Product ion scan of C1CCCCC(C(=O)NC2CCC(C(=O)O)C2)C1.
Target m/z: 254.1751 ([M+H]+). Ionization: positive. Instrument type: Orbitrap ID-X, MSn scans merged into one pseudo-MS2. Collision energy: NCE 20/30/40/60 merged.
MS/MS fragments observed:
44.013/29 "CH2NO+"; 55.054/61 "C4H7+"; 67.054/25 "C5H7+"; 69.070/24 "C5H9+"; 97.101/53 "C7H13+"; 112.076/100 "C6H10NO+"; 130.086/49 "C6H12NO2+"; 254.175/22 "C14H24NO3+"
